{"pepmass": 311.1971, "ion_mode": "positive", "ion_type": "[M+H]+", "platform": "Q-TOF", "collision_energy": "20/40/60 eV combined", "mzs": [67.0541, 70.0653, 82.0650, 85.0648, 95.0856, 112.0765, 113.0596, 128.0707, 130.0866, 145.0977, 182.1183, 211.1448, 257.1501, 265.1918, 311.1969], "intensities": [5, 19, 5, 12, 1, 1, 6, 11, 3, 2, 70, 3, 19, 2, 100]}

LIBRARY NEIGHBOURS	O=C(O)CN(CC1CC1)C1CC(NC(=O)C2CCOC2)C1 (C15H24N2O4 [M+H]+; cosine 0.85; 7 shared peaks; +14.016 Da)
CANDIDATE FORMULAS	C16H26N2O4 (+1.8 ppm), C17H27FN2S (+6.2 ppm), C15H29F2O2P (+8.1 ppm); 22 CHNOPSFCl formulas within 10 ppm
FORMULA	C16H26N2O4
FRAGMENTS	257.1501 C12H21N2O4+; 182.1183 C10H16NO2+; 128.0707 C6H10NO2+; 85.0648 C5H9O+; 70.0653 C4H8N+
SMILES	O=C(O)CN(CC1CC1)C1CC(NC(=O)C2CCCOC2)C1
NAME	2-[(cyclopropylmethyl)[3-(oxane-3-amido)cyclobutyl]amino]acetic acid
